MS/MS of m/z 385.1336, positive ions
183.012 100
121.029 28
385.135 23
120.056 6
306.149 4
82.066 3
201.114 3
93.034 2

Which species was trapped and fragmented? [M+H]+
Neutral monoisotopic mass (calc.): 384.1256
Give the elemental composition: C19H20N4O3S
Assign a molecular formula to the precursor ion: C19H21N4O3S+
Please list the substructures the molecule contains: amide; sulfone; benzene ring; pyridine; piperidine
Structure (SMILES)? CS(=O)(=O)c1ccc(C(=O)N2CCC(c3nnc4ccccn34)CC2)cc1
Instrument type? Bruker timsTOF Pro 2
Which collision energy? 40 eV
Collision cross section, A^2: 193.7
